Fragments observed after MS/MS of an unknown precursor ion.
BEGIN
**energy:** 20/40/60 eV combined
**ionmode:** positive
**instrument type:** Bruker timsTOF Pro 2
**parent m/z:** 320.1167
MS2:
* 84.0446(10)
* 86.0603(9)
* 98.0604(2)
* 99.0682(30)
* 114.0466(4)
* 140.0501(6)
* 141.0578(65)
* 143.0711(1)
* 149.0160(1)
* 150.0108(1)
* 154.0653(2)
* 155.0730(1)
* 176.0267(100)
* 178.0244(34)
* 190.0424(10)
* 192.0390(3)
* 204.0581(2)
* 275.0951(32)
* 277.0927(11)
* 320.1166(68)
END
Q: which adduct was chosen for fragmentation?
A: [M+H]+
Q: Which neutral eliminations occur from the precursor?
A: CH3NO (formamide (or NH3 + CO)) to 275.0951
Q: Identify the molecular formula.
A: C16H18ClN3O2
Q: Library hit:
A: (2R,3S)-4-[(6-chloroquinolin-8-yl)methyl]-2-methylmorpholine-3-carboxamide
Q: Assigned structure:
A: CC1OCCN(Cc2cc(Cl)cc3cccnc23)C1C(N)=O
